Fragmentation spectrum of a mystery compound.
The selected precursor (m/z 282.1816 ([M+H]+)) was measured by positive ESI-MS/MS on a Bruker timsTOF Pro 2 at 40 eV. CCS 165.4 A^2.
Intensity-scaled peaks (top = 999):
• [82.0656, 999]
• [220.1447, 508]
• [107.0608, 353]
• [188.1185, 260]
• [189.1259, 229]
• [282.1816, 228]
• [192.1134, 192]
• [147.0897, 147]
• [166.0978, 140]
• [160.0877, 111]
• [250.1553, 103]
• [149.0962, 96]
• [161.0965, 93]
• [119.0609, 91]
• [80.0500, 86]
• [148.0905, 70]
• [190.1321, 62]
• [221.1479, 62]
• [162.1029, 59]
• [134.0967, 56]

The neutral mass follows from [M+H]+ as 282.1816 - 1.0073 = 281.1743 Da.
Mass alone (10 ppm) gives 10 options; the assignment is C14H23N3O3, error +1.4 ppm, RDBE 5.
Formulas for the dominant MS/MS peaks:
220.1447 C12H18N3O+, loss of C2H6O2
192.1134 C10H14N3O+, loss of C4H10O2
188.1185 C11H14N3+, loss of C3H10O3
107.0608 C6H7N2+, loss of C8H17NO3
82.0656 C5H8N+, loss of C9H16N2O3
Spectrum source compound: COCc1nc(C)cc(N2CCCC(OCCO)C2)n1, C14H23N3O3.
